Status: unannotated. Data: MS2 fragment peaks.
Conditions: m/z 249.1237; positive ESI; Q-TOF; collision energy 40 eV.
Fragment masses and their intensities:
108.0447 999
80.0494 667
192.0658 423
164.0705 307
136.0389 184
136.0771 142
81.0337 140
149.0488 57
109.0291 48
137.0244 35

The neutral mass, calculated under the [M+H]+ assumption, is 249.1237 - 1.0073 = 248.1164 Da.
Only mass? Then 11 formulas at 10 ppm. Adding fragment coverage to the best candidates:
C13H16N2O3 +1.3 ppm, 100%
C8H17ClN6O +4.8 ppm, 62%
C7H17N6O2P +5.5 ppm, 100%
C11H13FN6 -8.7 ppm, 60%
Tied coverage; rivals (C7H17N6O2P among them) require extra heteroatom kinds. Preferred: C13H16N2O3, +1.3 ppm, RDBE 7.
Assigned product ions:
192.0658 C10H10NO3+, loss of C3H7N
164.0705 C9H10NO2+, loss of C4H7NO
149.0488 C8H7NO2+, loss of C5H10NO
136.0771 C8H10NO+, loss of C5H7NO2
136.0389 C7H6NO2+, loss of C6H11NO
108.0447 C6H6NO+, loss of C7H11NO2
80.0494 C5H6N+, loss of C8H11NO3
Fragment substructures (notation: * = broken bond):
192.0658 *C(=O)c1cc(NC(=O)CC)ccc1O
164.0705 *c1cc(NC(=O)CC)ccc1O
149.0488 *CC(=O)Nc1ccc(O)c(*)c1
108.0447 *Nc1ccc(O)c(*)c1
It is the C13H16N2O3 compound drawn as CCC(=O)Nc1ccc(O)c(C(=O)NC2CC2)c1.
